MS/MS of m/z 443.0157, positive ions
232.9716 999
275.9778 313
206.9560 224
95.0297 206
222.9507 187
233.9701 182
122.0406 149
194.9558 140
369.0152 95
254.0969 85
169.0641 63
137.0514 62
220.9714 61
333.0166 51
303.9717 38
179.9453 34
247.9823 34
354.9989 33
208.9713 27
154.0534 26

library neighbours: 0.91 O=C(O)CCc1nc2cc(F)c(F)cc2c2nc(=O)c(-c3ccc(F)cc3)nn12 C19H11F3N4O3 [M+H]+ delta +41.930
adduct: [M+H]+
neutral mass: 442.0077
formula: C19H12BrFN4O3
precursor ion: C19H13BrFN4O3+
fragments: 369.0152 C17H11BrFN4+; 354.9989 C16H9BrFN4+; 95.0297 C6H4F+
smiles: O=C(O)CCc1nc2ccc(Br)cc2c2nc(=O)c(-c3ccc(F)cc3)nn12
instrument: Bruker timsTOF Pro 2
collision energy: 60 eV
ccs: 192.1
